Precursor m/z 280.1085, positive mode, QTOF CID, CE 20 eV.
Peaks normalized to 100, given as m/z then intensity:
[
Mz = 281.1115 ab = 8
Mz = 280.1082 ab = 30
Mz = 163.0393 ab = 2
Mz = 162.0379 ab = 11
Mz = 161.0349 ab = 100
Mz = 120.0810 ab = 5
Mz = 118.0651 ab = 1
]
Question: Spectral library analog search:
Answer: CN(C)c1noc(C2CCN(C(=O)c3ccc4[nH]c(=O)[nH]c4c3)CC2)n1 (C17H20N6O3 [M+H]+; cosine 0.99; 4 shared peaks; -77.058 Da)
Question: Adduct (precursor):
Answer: [M+H]+
Question: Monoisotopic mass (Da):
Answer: 279.1008
Question: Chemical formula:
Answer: C16H13N3O2
Question: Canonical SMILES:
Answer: O=C(c1cc(-c2ccco2)[nH]n1)N1CCc2ccccc21
